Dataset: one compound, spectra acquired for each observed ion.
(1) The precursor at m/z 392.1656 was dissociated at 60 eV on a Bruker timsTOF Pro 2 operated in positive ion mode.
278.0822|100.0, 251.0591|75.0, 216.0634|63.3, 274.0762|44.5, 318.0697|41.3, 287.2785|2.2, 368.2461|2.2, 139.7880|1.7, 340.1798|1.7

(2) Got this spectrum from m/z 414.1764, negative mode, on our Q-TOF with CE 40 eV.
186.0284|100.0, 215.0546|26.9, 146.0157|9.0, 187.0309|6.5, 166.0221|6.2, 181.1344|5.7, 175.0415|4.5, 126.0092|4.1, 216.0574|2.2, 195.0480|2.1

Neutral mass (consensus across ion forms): 369.1764 from 392.1656 as [M+Na]+; 369.1782 from 414.1764 as [M+HCOO]-
Molecular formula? C17H22F3N5O
Q: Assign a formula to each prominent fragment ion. from the [M+HCOO]- precursor, 215.0546 C8H6F3N4-; 186.0284 C7H3F3N3-; 181.1344 C10H17N2O-; 166.0221 C7H2F2N3-; 146.0157 C7HFN3-
Putative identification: 3-[(1-propylcyclobutyl)methyl]-1-{[6-(trifluoromethyl)-[1,2,4]triazolo[4,3-a]pyridin-3-yl]methyl}urea
Tentative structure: CCCC1(CNC(=O)NCc2nnc3ccc(C(F)(F)F)cn23)CCC1
